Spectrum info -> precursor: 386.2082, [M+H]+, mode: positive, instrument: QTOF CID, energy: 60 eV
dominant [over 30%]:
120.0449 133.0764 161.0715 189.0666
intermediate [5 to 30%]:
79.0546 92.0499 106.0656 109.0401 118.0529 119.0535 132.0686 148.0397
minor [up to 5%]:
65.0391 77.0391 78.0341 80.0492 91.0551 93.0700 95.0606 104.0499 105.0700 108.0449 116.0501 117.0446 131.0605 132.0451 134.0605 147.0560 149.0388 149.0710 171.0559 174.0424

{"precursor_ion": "C21H28N3O4+", "fragments": "189.0666 C10H9N2O2+, 161.0715 C9H9N2O+, 133.0764 C8H9N2+, 106.0656 C7H8N+, 92.0499 C6H6N+", "formula": "C21H27N3O4", "rdbe": "10", "smiles": "Cc1ccc(-c2nn(C)cc2C(=O)N2CCC3CC(CC(=O)O)CCC3C2)o1"}
